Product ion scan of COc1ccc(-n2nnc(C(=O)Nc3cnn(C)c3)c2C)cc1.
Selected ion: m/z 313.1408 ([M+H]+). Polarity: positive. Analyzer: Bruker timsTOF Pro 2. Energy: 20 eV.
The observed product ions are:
mz;I
124.0510;37
162.0919;33
175.0871;22
188.0714;92
216.0779;25
254.0926;25
285.1347;34
313.1411;100
